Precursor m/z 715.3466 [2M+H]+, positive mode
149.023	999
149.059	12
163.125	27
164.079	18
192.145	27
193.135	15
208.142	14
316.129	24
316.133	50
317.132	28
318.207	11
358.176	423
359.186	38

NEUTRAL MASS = 357.1689
FORMULA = C19H23N3O4
FRAGMENTS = 358.176 C19H24N3O4+, 149.023 C8H5O3+
SMILES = CC(C)n1cc(C2CN(C(=O)c3ccc4c(c3)OCO4)CC2CO)cn1
NAME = [(3S,4R)-1-(1,3-dioxaindane-5-carbonyl)-4-[1-(propan-2-yl)-1H-pyrazol-4-yl]pyrrolidin-3-yl]methanol
INSTRUMENT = Bruker timsTOF Pro 2
COLLISION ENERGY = 60 eV
CCS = 278.9
